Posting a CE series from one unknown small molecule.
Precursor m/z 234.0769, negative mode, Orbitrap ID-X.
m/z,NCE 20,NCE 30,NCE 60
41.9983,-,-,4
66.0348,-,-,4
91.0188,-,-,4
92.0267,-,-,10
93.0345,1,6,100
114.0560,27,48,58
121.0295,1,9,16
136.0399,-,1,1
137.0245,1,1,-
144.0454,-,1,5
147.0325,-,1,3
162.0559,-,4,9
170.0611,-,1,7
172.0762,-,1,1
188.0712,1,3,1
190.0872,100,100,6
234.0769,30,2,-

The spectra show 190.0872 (C11H12NO2-) as the strongest signal at low energy, with 93.0345 (C6H5O-) taking its place at high energy.
ADDUCT	[M-H]-
FRAGMENTS	190.0872 C11H12NO2-; 121.0295 C7H5O2-; 114.0560 C5H8NO2-; 93.0345 C6H5O-
FORMULA	C12H13NO4
SMILES	C1(C(=O)O)CCCN1C(=O)c1ccccc1O
